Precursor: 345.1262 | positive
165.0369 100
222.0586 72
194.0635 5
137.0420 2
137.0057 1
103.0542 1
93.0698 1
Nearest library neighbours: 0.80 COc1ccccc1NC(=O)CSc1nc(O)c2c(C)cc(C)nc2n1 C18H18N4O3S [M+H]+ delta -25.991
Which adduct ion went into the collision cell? [M+H]+
Q: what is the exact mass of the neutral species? 344.1195
Candidate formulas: C18H20N2O3S (-1.6 ppm), C10H19ClF6N4 (-3.8 ppm), C15H21FN2O4S (-4.9 ppm); 42 CHNOPSFCl formulas within 5 ppm
Best-fit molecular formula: C18H20N2O3S
Main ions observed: 222.0586 C11H12NO2S+; 194.0635 C10H12NOS+; 165.0369 C9H9OS+
Translate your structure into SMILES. s1c(C(=O)NCC(=O)Nc2cccc(OC)c2)cc2c1CCCC2
Instrument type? Orbitrap ID-X
Which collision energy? merged NCE 15/20/60
